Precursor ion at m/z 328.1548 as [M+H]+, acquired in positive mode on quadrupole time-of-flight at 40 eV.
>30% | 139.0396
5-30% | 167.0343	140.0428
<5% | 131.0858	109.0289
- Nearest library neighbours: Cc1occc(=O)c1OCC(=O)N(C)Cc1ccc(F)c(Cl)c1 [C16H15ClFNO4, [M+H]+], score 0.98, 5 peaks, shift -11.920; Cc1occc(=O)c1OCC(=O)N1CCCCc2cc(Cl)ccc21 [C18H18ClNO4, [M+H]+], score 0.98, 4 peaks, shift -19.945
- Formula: C19H21NO4
- What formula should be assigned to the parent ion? C19H22NO4+
- Annotation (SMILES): Cc1occc(=O)c1OCC(=O)N(C)CC1CCc2ccccc21
